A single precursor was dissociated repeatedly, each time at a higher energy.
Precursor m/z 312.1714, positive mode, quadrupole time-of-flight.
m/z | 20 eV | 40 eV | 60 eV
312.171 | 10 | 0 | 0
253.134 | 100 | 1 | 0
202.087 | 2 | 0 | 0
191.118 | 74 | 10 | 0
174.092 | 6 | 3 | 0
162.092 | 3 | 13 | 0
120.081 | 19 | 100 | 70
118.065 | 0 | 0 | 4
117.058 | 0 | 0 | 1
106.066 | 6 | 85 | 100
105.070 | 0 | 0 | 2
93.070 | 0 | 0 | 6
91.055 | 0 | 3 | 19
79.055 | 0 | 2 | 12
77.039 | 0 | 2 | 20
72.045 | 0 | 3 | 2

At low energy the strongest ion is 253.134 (C16H17N2O+), but at high energy 106.066 (C7H8N+) outgrows it.
ADDUCT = [M+H]+
FORMULA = C18H21N3O2
SMILES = O=C(CN(CCC(N)=O)c1cccc(C)c1)Nc1ccccc1
